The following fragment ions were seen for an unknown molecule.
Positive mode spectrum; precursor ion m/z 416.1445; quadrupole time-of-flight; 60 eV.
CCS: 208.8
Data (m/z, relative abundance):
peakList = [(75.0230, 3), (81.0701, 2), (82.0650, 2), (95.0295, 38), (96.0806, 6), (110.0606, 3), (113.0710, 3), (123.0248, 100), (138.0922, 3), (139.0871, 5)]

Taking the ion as [M+H]+, the neutral mass is 416.1445 - 1.0073 = 415.1372 Da.
10 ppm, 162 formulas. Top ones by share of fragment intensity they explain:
C19H16F3N7O +0.9 ppm, 100%
C15H21F4N3O6 +1.4 ppm, 100%
C21H22FN3O3S +1.5 ppm, 100%
C16H17F4N7O2 -1.8 ppm, 100%
Spectrum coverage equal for C21H22FN3O3S and C19H16F3N7O. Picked C21H22FN3O3S, +1.5 ppm, RDBE 12.
With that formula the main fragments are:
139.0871 C7H11N2O+, loss of C14H12FNO2S
123.0248 C7H4FO+, loss of C14H19N3O2S
110.0606 C6H8NO+, loss of C15H15FN2O2S
96.0806 C6H10N+, loss of C15H13FN2O3S
95.0295 C6H4F+, loss of C15H19N3O3S
Annotated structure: 3-fluoro-N-(4-methyl-5-{3-oxo-2,8-diazaspiro[4.5]decane-8-carbonyl}thiophen-2-yl)benzamide (C21H22FN3O3S), Cc1cc(NC(=O)c2cccc(F)c2)sc1C(=O)N1CCC2(CC1)CNC(=O)C2
